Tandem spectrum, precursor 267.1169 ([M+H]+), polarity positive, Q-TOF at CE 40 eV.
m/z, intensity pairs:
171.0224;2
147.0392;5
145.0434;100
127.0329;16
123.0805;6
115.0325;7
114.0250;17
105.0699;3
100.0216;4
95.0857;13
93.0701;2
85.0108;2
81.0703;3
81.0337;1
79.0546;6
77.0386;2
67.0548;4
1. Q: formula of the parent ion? C13H19N2O2S+
2. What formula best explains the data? C13H18N2O2S
3. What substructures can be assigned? amide; alcohol; thiazole
4. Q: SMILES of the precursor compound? O=C(Nc1ncc(CCO)s1)C1CC12CCCC2
